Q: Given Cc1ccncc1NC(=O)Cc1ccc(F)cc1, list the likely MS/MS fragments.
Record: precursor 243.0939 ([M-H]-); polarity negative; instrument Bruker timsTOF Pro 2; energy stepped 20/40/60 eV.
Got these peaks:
      No.       m/z     I (%)     label
        1   107.062        17   C6H7N2-
        2   109.046       100    C7H6F-
        3   133.041        10  C7H5N2O-
        4   135.026        32   C8H4FO-
        5   243.095        60 C14H12FN2O-
Ion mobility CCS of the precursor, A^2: 156.0
